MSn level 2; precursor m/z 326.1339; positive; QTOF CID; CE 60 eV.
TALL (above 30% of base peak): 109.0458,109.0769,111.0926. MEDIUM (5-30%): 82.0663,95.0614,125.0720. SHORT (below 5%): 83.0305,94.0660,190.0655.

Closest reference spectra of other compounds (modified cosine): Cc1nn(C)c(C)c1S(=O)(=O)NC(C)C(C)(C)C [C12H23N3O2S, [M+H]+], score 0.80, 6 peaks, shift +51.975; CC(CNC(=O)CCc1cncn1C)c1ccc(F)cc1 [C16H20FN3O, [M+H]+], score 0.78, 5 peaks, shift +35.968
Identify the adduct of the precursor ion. [M+H]+
Suggest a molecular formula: C15H20FN3O2S
Peak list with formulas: 111.0926 C6H11N2+; 109.0458 C7H6F+
Structural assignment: Cc1nn(C)c(C)c1S(=O)(=O)NC(C)Cc1ccccc1F
